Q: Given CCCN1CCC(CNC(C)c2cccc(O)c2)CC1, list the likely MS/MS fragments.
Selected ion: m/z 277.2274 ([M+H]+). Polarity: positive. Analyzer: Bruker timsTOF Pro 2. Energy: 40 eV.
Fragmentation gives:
77.0398 9 C6H5+
91.0552 10 C7H7+
93.0709 10 C7H9+
98.0975 14 C6H12N+
103.0551 14 C8H7+
121.0658 52 C8H9O+
140.1441 100 C9H18N+
CCS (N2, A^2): 163.9
